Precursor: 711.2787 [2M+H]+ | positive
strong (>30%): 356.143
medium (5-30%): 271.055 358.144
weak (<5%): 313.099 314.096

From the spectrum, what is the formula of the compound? C19H21N3O2S. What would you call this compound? 1-[2-(1-benzofuran-2-yl)-1,3-thiazole-4-carbonyl]-4-(propan-2-yl)piperazine. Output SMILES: CC(C)N1CCN(C(=O)c2csc(-c3cc4ccccc4o3)n2)CC1. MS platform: Bruker timsTOF Pro 2. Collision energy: 40 eV. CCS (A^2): 270.2.
